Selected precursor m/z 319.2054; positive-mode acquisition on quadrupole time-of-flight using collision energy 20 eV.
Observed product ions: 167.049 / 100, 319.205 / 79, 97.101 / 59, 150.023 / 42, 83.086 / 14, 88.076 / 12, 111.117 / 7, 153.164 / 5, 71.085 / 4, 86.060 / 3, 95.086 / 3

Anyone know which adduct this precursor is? [M+H]+. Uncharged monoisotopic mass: 318.1977. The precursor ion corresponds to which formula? C15H31N2O3S+. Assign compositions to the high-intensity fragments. 153.164 C11H21+, 150.023 C4H8NO3S+, 111.117 C8H15+, 97.101 C7H13+, 88.076 C4H10NO+, 86.060 C4H8NO+, 83.086 C6H11+, 71.085 C5H11+. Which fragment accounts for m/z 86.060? C4H8NO+. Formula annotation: C15H30N2O3S. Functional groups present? sulfonamide; morpholine. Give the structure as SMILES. CCC(C)(C)C1CCC(NS(=O)(=O)N2CCOCC2)CC1. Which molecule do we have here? N-[4-(2-methylbutan-2-yl)cyclohexyl]morpholine-4-sulfonamide.
